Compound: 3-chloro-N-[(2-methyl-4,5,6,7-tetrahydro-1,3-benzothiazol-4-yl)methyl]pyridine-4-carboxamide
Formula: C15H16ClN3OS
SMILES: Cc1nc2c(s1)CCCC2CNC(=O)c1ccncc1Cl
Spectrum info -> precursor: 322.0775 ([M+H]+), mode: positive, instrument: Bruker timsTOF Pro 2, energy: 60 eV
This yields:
high, over 30%: [91.055 / 97.011 / 111.996]
mid, 5 to 30%: [81.070 / 84.984 / 125.043 / 139.991]
Ion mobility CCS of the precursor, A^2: 172.2
